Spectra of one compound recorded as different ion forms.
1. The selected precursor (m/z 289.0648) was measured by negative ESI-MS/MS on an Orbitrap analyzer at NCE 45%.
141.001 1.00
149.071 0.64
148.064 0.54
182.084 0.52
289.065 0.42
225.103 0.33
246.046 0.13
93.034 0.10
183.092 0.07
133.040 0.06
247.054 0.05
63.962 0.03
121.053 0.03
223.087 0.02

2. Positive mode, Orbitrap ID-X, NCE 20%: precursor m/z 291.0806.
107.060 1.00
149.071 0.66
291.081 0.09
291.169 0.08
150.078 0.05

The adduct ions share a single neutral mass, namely 290.0721 from 289.0648 as [M-H]-; 290.0733 from 291.0806 as [M+H]+.
FORMULA: C14H14N2O3S
FRAGMENTS: from the [M+H]+ precursor, 150.078 C8H10N2O+; 149.071 C8H9N2O+; 107.060 C6H7N2+
SMILES: CC(=O)Nc1ccc(NS(=O)(=O)c2ccccc2)cc1
